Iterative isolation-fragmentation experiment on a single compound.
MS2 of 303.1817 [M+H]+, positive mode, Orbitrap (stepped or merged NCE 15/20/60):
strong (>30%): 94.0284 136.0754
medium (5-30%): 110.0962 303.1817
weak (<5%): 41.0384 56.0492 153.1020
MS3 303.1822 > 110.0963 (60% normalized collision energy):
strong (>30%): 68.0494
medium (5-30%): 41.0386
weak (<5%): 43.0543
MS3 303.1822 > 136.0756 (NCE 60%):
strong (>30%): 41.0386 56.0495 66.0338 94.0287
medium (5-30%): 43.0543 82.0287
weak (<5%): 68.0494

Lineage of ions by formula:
C16H23N4O2+ -(C9H11N3O2)-> C7H12N+
C16H23N4O2+ -(C8H13N3O)-> C8H10NO+
{"formula": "C16H22N4O2", "smiles": "Cc1nc(C2(NC(=O)c3cccn3C(C)C)CCCC2)no1"}
